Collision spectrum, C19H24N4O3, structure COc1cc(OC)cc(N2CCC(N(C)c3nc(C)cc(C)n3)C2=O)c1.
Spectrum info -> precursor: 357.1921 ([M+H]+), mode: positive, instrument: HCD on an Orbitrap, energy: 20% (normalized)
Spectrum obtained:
# peak_mz	Abund
357.1916	100.0
192.1019	33.9
164.1180	24.6
166.0864	6.0
204.1132	5.3
138.1022	2.6
